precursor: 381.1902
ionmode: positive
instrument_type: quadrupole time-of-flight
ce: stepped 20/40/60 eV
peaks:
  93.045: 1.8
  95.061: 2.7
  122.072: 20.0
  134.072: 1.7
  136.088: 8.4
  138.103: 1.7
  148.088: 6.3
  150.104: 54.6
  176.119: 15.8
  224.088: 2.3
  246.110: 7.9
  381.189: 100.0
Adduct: [M+H]+
Formula: C19H23F3N4O
Smiles: Cc1ccc(N2CCCN(CCOc3ccccc3C(F)(F)F)CC2)nn1
